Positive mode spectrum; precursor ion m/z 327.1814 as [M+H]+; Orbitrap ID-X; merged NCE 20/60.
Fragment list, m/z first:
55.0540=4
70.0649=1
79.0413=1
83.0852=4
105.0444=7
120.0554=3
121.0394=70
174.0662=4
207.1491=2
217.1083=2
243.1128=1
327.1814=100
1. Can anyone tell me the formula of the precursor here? C18H23N4O2+
2. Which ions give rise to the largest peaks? 174.0662 C9H8N3O+; 121.0394 C6H5N2O+; 105.0444 C6H5N2+
3. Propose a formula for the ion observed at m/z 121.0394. C6H5N2O+
4. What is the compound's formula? C18H22N4O2
5. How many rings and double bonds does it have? 10
6. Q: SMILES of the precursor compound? C1CCC(CC(=O)N2CCC(c3nc(-c4ccncc4)no3)C2)C1
7. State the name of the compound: 2-CYCLOPENTYL-1-{3-[3-(PYRIDIN-4-YL)-1,2,4-OXADIAZOL-5-YL]PYRROLIDIN-1-YL}ETHAN-1-ONE
